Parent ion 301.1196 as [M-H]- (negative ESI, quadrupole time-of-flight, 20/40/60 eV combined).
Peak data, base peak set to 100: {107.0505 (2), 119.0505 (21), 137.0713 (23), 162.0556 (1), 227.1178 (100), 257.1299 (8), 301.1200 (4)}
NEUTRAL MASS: 302.1267
PRECURSOR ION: C16H17N2O4-
FRAGMENTS: 257.1299 C15H17N2O2-; 227.1178 C14H15N2O-; 137.0713 C7H9N2O-; 119.0505 C8H7O-
FORMULA: C16H18N2O4
RDBE: 9
SMILES: COc1ccc(CNC(=O)C2(C#N)CCCC2)cc1C(=O)O
